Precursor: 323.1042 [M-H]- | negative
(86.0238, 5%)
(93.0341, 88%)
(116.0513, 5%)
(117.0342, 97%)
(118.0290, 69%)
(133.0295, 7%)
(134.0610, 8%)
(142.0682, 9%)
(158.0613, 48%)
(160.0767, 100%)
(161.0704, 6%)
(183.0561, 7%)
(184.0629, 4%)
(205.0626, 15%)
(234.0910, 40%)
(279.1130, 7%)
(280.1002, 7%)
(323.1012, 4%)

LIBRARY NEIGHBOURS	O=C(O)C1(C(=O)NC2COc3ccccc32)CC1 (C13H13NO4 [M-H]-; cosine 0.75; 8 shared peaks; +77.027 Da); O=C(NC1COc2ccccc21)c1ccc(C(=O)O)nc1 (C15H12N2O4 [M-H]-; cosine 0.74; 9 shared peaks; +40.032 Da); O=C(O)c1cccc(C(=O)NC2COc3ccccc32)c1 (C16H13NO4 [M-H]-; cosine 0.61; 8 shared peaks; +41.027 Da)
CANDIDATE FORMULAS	C12H21ClF4O3 (-0.2 ppm), C10H18ClFN6O3 (+0.6 ppm), C18H16N2O4 (+1.4 ppm), C18H16F4O (-6.9 ppm), C14H12N8O2 (+9.7 ppm); 61 CHNOPSFCl formulas within 10 ppm
FORMULA	C18H16N2O4
SMILES	O=C(NC1COc2ccccc21)c1cccc(N2CCOC2=O)c1
INSTRUMENT	Bruker timsTOF Pro 2
COLLISION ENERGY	40 eV
CCS	186.9
